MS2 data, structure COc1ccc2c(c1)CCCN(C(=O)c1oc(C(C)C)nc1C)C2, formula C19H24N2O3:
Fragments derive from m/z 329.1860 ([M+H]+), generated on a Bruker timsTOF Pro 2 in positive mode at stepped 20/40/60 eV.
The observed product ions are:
productMz = 84.0449, rel_int = 3, ann = C4H6NO+
productMz = 91.0547, rel_int = 2, ann = C7H7+
productMz = 96.0813, rel_int = 3, ann = C6H10N+
productMz = 105.0704, rel_int = 3, ann = C8H9+
productMz = 124.0762, rel_int = 11, ann = C7H10NO+
productMz = 126.0916, rel_int = 2, ann = C7H12NO+
productMz = 135.0808, rel_int = 16, ann = C9H11O+
productMz = 146.0711, rel_int = 2, ann = C10H10O+
productMz = 147.0781, rel_int = 2
productMz = 152.0710, rel_int = 10, ann = C8H10NO2+
productMz = 161.0951, rel_int = 8, ann = C11H13O+
productMz = 176.1074, rel_int = 7, ann = C11H14NO+
productMz = 329.1873, rel_int = 100, ann = C19H25N2O3+
